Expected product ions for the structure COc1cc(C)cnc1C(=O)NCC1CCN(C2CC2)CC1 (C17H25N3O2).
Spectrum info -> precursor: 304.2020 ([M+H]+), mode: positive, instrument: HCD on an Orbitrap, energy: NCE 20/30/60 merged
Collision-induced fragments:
DOMINANT (above 30% of base peak): 138.128 [C9H16N+] 304.202 [C17H26N3O2+] 92.049 [C6H6N+] | INTERMEDIATE (5-30%): 161.071 [C9H9N2O+] 118.065 144.138 122.060 [C7H8NO+] 110.060 [C6H8NO+] | MINOR (below 5%): 65.038 [C5H5+] 91.054 [C7H7+] 109.088 [C7H11N+]
